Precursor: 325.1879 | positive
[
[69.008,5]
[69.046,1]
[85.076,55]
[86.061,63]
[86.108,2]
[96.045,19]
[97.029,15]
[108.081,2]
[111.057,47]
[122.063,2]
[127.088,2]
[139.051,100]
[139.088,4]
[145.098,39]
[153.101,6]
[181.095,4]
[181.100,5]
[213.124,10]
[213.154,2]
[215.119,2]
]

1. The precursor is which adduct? [M+H]+
2. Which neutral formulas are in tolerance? C13H29N2O5P (-2.4 ppm), C15H24N4O4 (+2.7 ppm), C13H29FN4S2 (-3.5 ppm), C12H28N4O4S (-7.7 ppm), C17H28ClF3 (-7.8 ppm); 25 CHNOPSFCl formulas within 10 ppm
3. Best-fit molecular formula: C15H24N4O4
4. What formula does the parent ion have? C15H25N4O4+
5. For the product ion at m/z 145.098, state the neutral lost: C9H12N2O2
6. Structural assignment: CCCc1noc(CCCC(=O)N2CCOC(C(=O)NC)C2)n1
7. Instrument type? Bruker timsTOF Pro 2
8. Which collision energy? 40 eV
9. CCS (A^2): 171.6
